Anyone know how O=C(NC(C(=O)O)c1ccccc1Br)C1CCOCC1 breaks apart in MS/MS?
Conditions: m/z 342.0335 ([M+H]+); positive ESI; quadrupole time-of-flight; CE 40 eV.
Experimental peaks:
weak (below 5%): [200.9741 229.9813 [C8H9BrNO2+] 198.9787 133.0288 [C8H5O2+]]
medium (5-30%): [85.0651 [C5H9O+] 212.9553 [C8H6BrO2+] 156.9649 [C6H6Br+] 84.0810 [C5H10N+]]
strong (above 30% of base peak): [183.9760 [C7H7BrN+] 134.0365 [C8H6O2+]]
